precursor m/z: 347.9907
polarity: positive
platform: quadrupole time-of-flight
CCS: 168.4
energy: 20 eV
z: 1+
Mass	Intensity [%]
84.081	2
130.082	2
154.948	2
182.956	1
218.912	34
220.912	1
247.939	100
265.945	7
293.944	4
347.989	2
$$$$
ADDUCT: [M+H]+
FORMULA: C12H14BrNO4S
SMILES: O=C(O)CN(CC1CC1)S(=O)(=O)c1ccc(Br)cc1
